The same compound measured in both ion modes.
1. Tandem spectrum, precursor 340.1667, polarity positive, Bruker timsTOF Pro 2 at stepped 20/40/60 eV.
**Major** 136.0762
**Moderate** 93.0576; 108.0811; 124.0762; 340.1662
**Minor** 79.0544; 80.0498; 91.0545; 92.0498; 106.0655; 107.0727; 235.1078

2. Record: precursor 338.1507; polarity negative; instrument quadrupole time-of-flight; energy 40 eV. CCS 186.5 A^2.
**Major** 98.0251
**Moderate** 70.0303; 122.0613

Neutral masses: 339.1594 from 340.1667 as [M+H]+, 339.1580 from 338.1507 as [M-H]-.
Q: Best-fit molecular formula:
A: C19H21N3O3
Q: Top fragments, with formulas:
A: from the [M-H]- precursor, 122.0613 C7H8NO-; 98.0251 C4H4NO2-; 70.0303 C3H4NO-
Q: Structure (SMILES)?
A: Cc1cc(C)c(CNC(=O)C2CC(=O)N(c3ccccc3)C2)c(=O)[nH]1
